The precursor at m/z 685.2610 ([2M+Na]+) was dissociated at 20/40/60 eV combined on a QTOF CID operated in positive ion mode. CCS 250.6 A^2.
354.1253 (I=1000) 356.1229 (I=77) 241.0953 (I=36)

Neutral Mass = 331.1354
Formula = C17H21N3O2S
Fragments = 241.0953 C12H14N2NaO2+
Name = N-{3-[({[(thiophen-2-yl)methyl]carbamoyl}amino)methyl]phenyl}butanamide
Smiles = CCCC(=O)Nc1cccc(CNC(=O)NCc2cccs2)c1
